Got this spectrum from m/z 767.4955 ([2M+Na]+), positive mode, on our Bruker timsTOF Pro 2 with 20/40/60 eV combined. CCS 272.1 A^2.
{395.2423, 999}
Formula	C21H32N4O2
Fragments	395.2423 C21H32N4NaO2+
